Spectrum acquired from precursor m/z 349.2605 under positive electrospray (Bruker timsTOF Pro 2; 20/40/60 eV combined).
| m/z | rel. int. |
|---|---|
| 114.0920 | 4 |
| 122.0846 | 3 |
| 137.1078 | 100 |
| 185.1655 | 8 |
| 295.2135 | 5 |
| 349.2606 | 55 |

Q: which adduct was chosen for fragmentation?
[M+H]+
Formula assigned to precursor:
C19H33N4O2+
Composition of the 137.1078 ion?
C8H13N2+
What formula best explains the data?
C19H32N4O2
Which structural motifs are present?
amide, tertiary amine, morpholine, pyrazole
Output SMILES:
C1COC(CN(CC2CC2)C(=O)C(C)c2c(C)nn(C)c2C)CN1C
